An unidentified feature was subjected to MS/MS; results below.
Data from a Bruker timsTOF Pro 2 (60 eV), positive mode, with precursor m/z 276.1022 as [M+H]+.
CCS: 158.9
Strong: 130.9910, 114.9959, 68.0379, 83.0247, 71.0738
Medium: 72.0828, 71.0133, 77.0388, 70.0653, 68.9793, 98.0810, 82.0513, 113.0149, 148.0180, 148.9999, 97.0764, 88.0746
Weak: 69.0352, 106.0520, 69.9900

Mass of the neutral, [M+H]+ basis: 276.1022 - 1.0073 = 275.0949 Da
Note: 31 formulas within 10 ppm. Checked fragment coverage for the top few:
C10H15ClFN5O 0.0 ppm, 68%
C9H15FN5O2P +0.7 ppm, 88%
C10H17N3O4S +3.4 ppm, 90%
C8H14FN7OS -5.6 ppm, 90%
C11H18NO5P +9.7 ppm, 70%
Rather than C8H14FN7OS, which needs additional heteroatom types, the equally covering C10H17N3O4S is selected (+3.4 ppm, RDBE 4).
Annotated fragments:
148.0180 C3H6N3O2S+, loss of C7H12O2
130.9910 C3H3N2O2S+, loss of C7H15NO2
114.9959 C3H3N2OS+, loss of C7H15NO3
82.0513 C4H6N2+, loss of C6H12NO4S
71.0738 C4H9N+, loss of C6H9N2O4S
70.0653 C4H8N+, loss of C6H10N2O4S
68.0379 C3H4N2+, loss of C7H14NO4S
Likely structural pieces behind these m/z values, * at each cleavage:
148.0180 *NS(=O)(=O)c1ccnn1*
130.9910 *n1nccc1S(*)(=O)=O
82.0513 *Cn1nccc1*
71.0738 *NC(*)C(C)C
Solution: 2-(1-ethyl-1H-pyrazole-5-sulfonamido)-3-methylbutanoic acid (C10H17N3O4S), SMILES CCn1nccc1S(=O)(=O)NC(C(=O)O)C(C)C.
